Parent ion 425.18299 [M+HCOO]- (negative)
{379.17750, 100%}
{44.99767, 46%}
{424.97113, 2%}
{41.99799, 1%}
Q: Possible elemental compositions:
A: C21H24N4O3 (-0.1 ppm), C19H26F2N4S (+0.4 ppm), C13H26ClFN8O2 (-0.9 ppm), C14H24N10OS (-1.9 ppm), C21H27ClF2N2 (+4.5 ppm); 35 CHNOPSFCl formulas within 5 ppm
Q: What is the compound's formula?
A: C21H24N4O3
Q: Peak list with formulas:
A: 379.17750 C21H23N4O3-
Q: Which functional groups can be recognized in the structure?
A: amide; lactam; urea; benzene ring
Q: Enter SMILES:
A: C(NC(N)=O)c1ccc(C(=O)NCC2CC(=O)N(Cc3ccccc3)C2)cc1
Q: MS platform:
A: Orbitrap ID-X
Q: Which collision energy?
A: NCE 20%
